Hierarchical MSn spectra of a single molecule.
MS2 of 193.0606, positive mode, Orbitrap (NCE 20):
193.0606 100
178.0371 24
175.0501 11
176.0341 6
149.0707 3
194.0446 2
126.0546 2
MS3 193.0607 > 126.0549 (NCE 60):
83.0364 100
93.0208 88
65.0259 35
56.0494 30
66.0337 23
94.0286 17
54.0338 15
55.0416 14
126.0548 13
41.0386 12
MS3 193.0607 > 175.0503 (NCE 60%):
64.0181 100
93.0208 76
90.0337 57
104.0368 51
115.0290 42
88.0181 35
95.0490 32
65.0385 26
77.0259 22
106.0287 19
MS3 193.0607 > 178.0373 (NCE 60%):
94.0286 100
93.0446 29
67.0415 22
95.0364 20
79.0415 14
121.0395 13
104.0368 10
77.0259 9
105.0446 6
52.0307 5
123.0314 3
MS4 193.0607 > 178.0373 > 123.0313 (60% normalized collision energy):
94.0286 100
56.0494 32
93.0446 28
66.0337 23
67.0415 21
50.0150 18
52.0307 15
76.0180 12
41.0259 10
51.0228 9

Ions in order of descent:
C9H9N2O3+ -(H2O)-> C9H7N2O2+
C9H9N2O3+ -(CH3)-> C8H6N2O3+ -(C2HNO)-> C6H5NO2+
Adduct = [M+H]+
Formula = C9H8N2O3
Smiles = COc1cccc2c(C(=O)O)cnn12
